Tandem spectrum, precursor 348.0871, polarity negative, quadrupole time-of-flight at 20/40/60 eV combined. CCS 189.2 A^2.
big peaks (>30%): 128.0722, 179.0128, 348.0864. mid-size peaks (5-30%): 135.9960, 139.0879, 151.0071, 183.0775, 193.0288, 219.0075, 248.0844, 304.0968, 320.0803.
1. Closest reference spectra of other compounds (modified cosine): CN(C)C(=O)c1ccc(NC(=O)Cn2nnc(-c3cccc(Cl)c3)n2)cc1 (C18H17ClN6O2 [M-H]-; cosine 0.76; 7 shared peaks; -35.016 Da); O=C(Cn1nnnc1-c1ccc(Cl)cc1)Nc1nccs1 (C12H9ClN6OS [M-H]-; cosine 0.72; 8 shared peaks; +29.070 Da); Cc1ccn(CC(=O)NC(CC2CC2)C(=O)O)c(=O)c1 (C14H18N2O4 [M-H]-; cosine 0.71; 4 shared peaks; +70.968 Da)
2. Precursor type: [M-H]-
3. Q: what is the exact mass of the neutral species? 349.0942
4. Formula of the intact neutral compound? C15H16ClN5O3
5. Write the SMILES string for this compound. n1c(-c2ccc(Cl)cc2)nnn1CC(=O)N1CCCC(C(=O)O)C1
